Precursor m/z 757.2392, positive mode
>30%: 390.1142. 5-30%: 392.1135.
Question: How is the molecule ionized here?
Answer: [2M+Na]+
Question: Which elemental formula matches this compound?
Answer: C21H21NO3S
Question: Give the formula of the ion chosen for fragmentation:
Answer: C42H42N2NaO6S2+
Question: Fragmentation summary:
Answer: 390.1142 C21H21NNaO3S+
Question: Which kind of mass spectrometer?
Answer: Bruker timsTOF Pro 2
Question: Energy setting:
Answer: 40 eV
Question: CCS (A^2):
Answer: 259.3
